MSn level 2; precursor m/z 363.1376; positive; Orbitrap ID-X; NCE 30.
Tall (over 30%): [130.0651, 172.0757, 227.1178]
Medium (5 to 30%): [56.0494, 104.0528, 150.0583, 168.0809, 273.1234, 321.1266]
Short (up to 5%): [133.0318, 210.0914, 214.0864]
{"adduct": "[M+H]+", "precursor_ion": "C18H23N2O4S+", "fragments": "227.1178 C14H15N2O+; 172.0757 C11H10NO+; 130.0651 C9H8N+", "formula": "C18H22N2O4S", "rdbe": "9", "smiles": "CSCCC(NC(=O)CCn1cc(C(C)=O)c2ccccc21)C(=O)O"}
